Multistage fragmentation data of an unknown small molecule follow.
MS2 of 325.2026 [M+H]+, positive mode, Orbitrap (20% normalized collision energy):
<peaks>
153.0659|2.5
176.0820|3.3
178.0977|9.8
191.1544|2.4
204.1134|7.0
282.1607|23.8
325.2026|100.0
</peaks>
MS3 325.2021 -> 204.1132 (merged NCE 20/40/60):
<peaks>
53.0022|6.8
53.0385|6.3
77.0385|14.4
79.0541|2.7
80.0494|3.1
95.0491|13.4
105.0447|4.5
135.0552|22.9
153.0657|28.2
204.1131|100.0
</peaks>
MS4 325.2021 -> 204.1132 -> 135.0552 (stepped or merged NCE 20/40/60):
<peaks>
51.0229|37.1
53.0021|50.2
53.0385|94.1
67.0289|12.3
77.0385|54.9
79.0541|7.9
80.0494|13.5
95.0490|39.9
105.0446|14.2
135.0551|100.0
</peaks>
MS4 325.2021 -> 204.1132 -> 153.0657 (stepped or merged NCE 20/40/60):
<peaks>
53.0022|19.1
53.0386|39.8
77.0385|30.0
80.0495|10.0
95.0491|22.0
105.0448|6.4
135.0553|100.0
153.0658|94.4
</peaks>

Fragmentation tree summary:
C19H25N4O+ -(C8H11N)-> C11H14N3O+ -(C4H7N)-> C7H7N2O+
Which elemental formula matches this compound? C19H24N4O. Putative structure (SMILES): Cc1cccc(N2CCN(C(=O)c3cc(C4CC4)[nH]n3)CC2)c1C. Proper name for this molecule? 1-(3-CYCLOPROPYL-1H-PYRAZOLE-5-CARBONYL)-4-(2,3-DIMETHYLPHENYL)PIPERAZINE.
